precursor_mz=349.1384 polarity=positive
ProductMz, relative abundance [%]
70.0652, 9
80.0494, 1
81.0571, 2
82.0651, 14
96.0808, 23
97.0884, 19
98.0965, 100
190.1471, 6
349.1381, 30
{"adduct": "[M+H]+", "formula": "C18H21FN2O2S", "fragments": "98.0965 C6H12N+, 97.0884 C6H11N+, 96.0808 C6H10N+, 82.0651 C5H8N+, 70.0652 C4H8N+", "smiles": "CN1CCC(N(c2ccccc2)S(=O)(=O)c2cccc(F)c2)CC1", "name": "3-fluoro-N-(1-methylpiperidin-4-yl)-N-phenylbenzene-1-sulfonamide", "instrument": "Bruker timsTOF Pro 2", "collision_energy": "20/40/60 eV combined", "ccs": "174.1"}
